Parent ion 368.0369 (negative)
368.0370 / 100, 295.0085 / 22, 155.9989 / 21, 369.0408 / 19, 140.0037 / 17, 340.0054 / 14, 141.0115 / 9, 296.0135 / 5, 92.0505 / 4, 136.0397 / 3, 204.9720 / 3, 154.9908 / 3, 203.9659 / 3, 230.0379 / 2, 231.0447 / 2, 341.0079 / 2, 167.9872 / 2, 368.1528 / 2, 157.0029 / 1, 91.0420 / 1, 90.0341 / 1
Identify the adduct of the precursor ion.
[M-H]-
Which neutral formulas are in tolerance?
C16H16ClNO5S (+1.1 ppm), C12H7ClF3N9 (-6.3 ppm), C14H15ClF3NO3S (+7.7 ppm); 148 CHNOPSFCl formulas within 10 ppm
Provide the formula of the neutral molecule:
C16H16ClNO5S
Report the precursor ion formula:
C16H15ClNO5S-
Label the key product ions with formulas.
340.0054 C14H11ClNO5S-, 204.9720 C7H6ClO3S-, 141.0115 C7H6ClO-, 136.0397 C7H6NO2-, 92.0505 C6H6N-
Double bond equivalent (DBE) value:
9
Which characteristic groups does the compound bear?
carboxylic acid, aniline nitrogen, sulfonamide, benzene ring, aryl chloride
Structure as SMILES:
CCOc1cc(C)c(Cl)cc1S(=O)(=O)Nc1cccc(C(=O)O)c1
MS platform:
Bruker timsTOF Pro 2
Energy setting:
stepped 20/40/60 eV
CCS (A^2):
180.4
